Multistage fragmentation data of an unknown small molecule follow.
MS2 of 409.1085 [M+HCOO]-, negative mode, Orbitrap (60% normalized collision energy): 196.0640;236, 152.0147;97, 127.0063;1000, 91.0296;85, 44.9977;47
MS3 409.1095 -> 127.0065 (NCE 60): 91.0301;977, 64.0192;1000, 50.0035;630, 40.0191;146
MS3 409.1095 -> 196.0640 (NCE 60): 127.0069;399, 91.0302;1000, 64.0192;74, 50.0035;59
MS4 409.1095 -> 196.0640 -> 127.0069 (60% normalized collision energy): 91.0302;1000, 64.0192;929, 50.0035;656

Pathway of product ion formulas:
C18H19ClFN4O4- -(C13H15FN2O4)-> C5H4ClN2-
C18H19ClFN4O4- -(C9H8FNO4)-> C9H11ClN3- -(C4H7N)-> C5H4ClN2-
Formula: C17H18ClFN4O2
Smiles: COc1ccc(NC(=O)N2CCN(c3ccncc3Cl)CC2)cc1F
